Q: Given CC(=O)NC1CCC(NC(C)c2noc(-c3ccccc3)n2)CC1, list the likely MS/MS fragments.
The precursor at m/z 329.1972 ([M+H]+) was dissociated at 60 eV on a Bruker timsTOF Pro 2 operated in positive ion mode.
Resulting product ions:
- 77.040 11
- 79.055 38
- 81.071 100
- 98.097 50
- 105.034 11
- 124.112 9
- 132.081 2
- 140.107 7
Ion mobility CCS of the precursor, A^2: 183.2
